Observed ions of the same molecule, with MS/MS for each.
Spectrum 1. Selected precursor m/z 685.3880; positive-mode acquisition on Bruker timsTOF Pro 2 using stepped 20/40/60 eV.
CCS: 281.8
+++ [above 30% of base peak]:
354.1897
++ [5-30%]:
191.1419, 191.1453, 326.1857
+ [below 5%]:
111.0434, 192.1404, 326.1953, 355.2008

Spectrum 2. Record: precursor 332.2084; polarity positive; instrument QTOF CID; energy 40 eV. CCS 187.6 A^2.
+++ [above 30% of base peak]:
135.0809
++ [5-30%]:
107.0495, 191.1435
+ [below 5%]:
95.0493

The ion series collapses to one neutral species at 331.1994 from 685.3880 as [2M+Na]+; 331.2011 from 332.2084 as [M+H]+.
Formula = C17H25N5O2
Fragments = from the [M+H]+ precursor, 191.1435 C13H19O+; 135.0809 C9H11O+; 107.0495 C7H7O+; 95.0493 C6H7O+
Smiles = CC(C)COc1ccc(C(C)(C)C(=O)N(C)Cc2nnn[nH]2)cc1
Name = N,2-dimethyl-2-[4-(2-methylpropoxy)phenyl]-N-[(1H-1,2,3,4-tetrazol-5-yl)methyl]propanamide
